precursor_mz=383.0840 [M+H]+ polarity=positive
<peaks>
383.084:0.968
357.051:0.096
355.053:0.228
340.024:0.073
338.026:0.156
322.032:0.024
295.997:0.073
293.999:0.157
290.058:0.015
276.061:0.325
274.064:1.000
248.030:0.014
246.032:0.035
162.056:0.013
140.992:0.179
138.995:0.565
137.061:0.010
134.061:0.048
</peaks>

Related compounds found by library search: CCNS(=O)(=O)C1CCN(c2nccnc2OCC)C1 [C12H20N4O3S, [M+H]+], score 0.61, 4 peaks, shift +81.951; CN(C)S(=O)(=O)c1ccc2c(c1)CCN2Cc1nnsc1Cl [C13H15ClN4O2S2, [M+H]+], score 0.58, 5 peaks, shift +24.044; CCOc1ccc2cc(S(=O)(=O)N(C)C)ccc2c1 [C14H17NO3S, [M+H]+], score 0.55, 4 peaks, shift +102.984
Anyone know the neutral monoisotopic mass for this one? 382.0754
Which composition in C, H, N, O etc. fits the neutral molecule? C17H19ClN2O4S
Deduced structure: C(=O)(Nc1ccc(OCC)c(S(=O)(=O)N(C)C)c1)c1ccccc1Cl
Identity: 2-chloro-N-[3-(dimethylsulfamoyl)-4-ethoxyphenyl]benzamide
MS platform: Bruker timsTOF Pro 2
Collision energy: 20 eV
Collision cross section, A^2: 189.0
